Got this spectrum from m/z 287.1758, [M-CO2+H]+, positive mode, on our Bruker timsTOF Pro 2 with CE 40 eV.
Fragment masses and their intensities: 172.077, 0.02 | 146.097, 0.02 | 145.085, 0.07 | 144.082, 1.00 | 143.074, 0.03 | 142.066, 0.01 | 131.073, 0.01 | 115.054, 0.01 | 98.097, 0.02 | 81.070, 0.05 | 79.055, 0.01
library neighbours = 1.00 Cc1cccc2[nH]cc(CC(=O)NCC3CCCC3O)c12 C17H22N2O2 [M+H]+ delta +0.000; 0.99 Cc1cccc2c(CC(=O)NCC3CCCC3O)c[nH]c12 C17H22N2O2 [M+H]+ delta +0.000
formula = C18H22N2O4
smiles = CCn1cc(C(=O)NC2(CC(=O)O)CCOCC2)c2ccccc21
